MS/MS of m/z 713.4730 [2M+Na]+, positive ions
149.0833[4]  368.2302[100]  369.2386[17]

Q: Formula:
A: C20H31N3O2
Q: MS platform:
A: Bruker timsTOF Pro 2
Q: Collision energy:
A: 60 eV
Q: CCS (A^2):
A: 270.1
